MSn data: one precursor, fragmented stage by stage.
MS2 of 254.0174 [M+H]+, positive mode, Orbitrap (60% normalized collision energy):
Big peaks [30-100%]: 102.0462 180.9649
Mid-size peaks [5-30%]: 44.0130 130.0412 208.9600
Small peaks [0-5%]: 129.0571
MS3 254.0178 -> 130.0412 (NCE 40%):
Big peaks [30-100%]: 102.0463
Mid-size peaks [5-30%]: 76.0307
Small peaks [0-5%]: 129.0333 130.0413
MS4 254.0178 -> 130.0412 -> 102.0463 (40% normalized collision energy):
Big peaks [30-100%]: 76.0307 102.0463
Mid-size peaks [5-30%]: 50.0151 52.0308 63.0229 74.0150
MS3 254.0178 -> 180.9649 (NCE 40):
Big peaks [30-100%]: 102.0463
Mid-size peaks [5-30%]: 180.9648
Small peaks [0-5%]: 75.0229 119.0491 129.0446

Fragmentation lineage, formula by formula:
C11H13BrNO+ -(C2H7BrN)-> C9H6O+ -(CO)-> C8H6+
C11H13BrNO+ -(C3H7NO)-> C8H6Br+
1. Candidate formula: C11H12BrNO
2. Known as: Cinromide
3. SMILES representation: CCNC(=O)C=Cc1cccc(Br)c1
